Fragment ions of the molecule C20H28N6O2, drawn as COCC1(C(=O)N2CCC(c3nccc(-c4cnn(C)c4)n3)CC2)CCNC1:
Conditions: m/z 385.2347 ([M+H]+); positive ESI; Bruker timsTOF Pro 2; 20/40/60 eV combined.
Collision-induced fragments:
**minor, ≤ 5 %** 212.1042 225.1135 [C13H13N4+]
**moderate, 5–30 %** 82.0653 [C5H8N+] 83.0493 [C5H7O+] 113.0600 [C6H9O2+] 198.0913 199.0975 [C11H11N4+] 213.1137 [C12H13N4+] 227.1295 [C13H15N4+] 242.1400 [C13H16N5+] 324.1824 [C18H22N5O+] 353.2084 [C19H25N6O+]
**major, > 30 %** 110.0603 [C6H8NO+] 244.1561 [C13H18N5+] 256.1562 [C14H18N5+] 385.2355 [C20H29N6O2+]
Ion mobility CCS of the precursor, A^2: 201.1
